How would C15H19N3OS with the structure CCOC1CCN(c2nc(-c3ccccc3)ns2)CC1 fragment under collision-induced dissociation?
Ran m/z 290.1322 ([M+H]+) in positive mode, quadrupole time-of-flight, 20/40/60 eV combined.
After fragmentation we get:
>30%: 290.1338 244.0911
5-30%: 104.0503 190.0441 136.0223 163.0333
<5%: 109.0768 114.0381
